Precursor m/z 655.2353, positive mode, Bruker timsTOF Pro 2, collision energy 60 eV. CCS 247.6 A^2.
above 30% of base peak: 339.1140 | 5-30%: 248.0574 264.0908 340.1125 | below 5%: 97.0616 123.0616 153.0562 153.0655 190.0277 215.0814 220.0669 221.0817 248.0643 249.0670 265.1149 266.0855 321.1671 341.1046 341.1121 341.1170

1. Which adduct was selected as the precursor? [2M+Na]+
2. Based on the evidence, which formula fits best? C17H20N2O2S
3. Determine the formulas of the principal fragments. 339.1140 C17H20N2NaO2S+
4. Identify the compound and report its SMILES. CC(=O)NCCC(=O)NC(Cc1ccccc1)c1cccs1
